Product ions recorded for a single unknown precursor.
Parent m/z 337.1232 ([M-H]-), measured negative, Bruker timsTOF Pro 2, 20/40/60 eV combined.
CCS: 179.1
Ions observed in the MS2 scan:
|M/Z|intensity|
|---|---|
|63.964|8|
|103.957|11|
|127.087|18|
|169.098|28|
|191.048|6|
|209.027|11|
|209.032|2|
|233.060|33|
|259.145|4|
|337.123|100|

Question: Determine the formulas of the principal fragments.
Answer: 233.060 C8H13N2O4S-; 209.027 C10H9O3S-; 191.048 C6H11N2O3S-; 169.098 C8H13N2O2-; 127.087 C6H11N2O-; 103.957 C2O3S-; 63.964 O2S-
Question: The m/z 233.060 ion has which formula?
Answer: C8H13N2O4S-
Question: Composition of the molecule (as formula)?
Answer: C16H22N2O4S
Question: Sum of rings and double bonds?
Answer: 7
Question: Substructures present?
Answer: amide; benzene ring; piperidine
Question: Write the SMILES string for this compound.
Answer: Cc1ccccc1CS(=O)(=O)CC(=O)N1CCC(C(N)=O)CC1
